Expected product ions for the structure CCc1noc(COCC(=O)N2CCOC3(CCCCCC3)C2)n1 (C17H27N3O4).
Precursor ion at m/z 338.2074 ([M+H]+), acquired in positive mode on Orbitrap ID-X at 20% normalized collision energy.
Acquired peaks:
+ [0-5%]: m/z 67.0541 [C5H7+] 141.0659 [C6H9N2O2+] 192.1130 [C10H14N3O+]
++ [5-30%]: m/z 109.1010 [C8H13+] 169.0609 [C7H9N2O3+] 230.1139 [C9H16N3O4+] 320.1975 [C17H26N3O3+]
+++ [30-100%]: m/z 212.1032 [C9H14N3O3+] 338.2078 [C17H28N3O4+]
